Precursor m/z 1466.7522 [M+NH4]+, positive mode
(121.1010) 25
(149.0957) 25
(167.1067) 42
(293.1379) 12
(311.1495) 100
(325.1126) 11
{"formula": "C70H112O31", "groups": "carboxylic acid, ester, alcohol, glycoside", "smiles": "C=CC(C)(O)CCC=C(C)C(=O)OCC1OC(OC2CCC3(C)C(CCC4(C)C3CC=C3C5CC(C)(C)C(O)CC5(C(=O)O)CCC34C)C2(C)C)C(O)C(OC2OC(CO)C(O)C(OC3OC(CO)C(O)C(OC4OC(COC5OC(CO)C(O)C(O)C5O)C(O)C(O)C4O)C3O)C2O)C1O", "instrument": "Orbitrap ID-X", "collision_energy": "NCE 20%"}
